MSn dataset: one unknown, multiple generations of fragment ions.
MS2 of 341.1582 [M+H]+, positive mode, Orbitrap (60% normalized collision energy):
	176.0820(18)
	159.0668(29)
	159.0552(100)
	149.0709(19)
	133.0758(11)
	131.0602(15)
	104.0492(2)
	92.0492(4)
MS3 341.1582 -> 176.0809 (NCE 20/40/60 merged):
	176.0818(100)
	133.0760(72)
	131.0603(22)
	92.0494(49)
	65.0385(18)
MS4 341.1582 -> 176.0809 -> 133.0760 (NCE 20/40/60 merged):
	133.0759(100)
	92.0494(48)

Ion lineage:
C16H20F3N4O+ -(C7H10F3N)-> C9H10N3O+ -(CHNO)-> C8H9N2+
Question: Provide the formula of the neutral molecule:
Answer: C16H19F3N4O
Question: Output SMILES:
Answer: Cn1cnc2cc(C(=O)NC3CCN(CC(F)(F)F)CC3)ccc21
